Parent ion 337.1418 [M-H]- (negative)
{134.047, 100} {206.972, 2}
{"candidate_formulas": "C17H18N6O2 (-0.1 ppm), C22H20F2O (+2.5 ppm), C12H21F3N6S (-2.9 ppm), C14H19FN6O3 (-3.5 ppm), C16H22F4O3 (-4.2 ppm); 27 CHNOPSFCl formulas within 5 ppm", "formula": "C17H18N6O2", "precursor_ion": "C17H17N6O2-", "diagnostic_ions": "134.047 = deprotonated adenine", "groups": "amide; benzene ring; imidazole; pyrimidine", "smiles": "Nc1ncnc2c1ncn2CCC(=O)NC1COc2ccccc2C1", "instrument": "Orbitrap ID-X", "collision_energy": "30% (normalized)"}
